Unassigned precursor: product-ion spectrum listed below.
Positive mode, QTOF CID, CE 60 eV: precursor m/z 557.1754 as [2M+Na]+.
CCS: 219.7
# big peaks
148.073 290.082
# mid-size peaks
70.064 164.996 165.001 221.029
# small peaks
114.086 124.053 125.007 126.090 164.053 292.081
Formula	C13H17NO3S
Smiles	Cc1cscc1C(=O)N(CC(C)C(=O)O)C1CC1
Name	3-[N-cyclopropyl-1-(4-methylthiophen-3-yl)formamido]-2-methylpropanoic acid
